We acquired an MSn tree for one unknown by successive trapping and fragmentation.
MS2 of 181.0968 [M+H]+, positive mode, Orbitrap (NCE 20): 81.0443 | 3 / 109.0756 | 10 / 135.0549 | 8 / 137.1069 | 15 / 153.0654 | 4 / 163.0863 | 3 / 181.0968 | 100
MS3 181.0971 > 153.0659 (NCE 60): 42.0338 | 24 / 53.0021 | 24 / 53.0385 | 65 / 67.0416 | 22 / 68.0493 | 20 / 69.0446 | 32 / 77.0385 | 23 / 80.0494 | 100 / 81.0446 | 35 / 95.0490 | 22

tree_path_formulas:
C9H13N2O2+ -(C2H4)-> C7H9N2O2+
formula	C9H12N2O2
smiles	CCn1ncc(C(=O)O)c1C1CC1
